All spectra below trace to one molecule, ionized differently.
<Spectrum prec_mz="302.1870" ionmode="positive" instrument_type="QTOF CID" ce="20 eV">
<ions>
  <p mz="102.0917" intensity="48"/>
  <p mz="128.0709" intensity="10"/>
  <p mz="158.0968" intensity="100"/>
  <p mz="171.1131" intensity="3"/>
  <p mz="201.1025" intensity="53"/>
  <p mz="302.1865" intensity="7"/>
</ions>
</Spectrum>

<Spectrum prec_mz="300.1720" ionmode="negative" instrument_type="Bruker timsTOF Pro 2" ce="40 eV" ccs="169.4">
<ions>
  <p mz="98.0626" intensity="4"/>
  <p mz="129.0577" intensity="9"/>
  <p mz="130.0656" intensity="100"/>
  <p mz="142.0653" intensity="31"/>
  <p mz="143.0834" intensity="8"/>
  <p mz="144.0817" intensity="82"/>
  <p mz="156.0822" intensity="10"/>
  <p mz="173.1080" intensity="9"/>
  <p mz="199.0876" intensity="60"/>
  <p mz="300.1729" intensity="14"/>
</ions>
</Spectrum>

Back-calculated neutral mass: 301.1797 from 302.1870 as [M+H]+; 301.1793 from 300.1720 as [M-H]-.
Give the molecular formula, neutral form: C17H23N3O2. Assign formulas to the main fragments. from the [M-H]- precursor, 199.0876 C12H11N2O-; 156.0822 C11H10N-; 144.0817 C10H10N-; 142.0653 C10H8N-; 130.0656 C9H8N-. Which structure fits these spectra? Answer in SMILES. C1(C)CN(C(=O)NCCc2c[nH]c3cccc(C)c23)CCO1. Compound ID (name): 2-methyl-N-[2-(4-methyl-1H-indol-3-yl)ethyl]morpholine-4-carboxamide.
